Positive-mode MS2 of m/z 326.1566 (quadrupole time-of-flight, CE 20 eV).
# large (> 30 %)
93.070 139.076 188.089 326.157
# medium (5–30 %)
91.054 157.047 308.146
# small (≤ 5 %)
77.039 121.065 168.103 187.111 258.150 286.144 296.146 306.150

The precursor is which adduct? [M+H]+. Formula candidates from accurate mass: C17H21F2NO3 (+1.1 ppm), C14H26Cl2FN3 (+1.7 ppm), C13H20FN7S (+2.6 ppm), C11H22F2N5O2P (+4.3 ppm); 33 CHNOPSFCl formulas within 10 ppm. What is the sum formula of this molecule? C17H21F2NO3. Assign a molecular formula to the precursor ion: C17H22F2NO3+. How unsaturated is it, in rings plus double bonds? 7. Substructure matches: amide; benzene ring. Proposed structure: CN(Cc1cccc(OC(F)F)c1)C(=O)C1CC12CCOCC2.
